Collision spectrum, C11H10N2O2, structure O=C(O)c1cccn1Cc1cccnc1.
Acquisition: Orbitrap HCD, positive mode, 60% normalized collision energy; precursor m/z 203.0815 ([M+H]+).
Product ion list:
<5%: 157.077 [C10H9N2+] | 5-30%: 65.039 [C5H5+] 80.050 [C5H6N+] 130.066 94.029 [C5H4NO+] 117.058 | >30%: 93.057 [C6H7N+] 92.050 [C6H6N+]
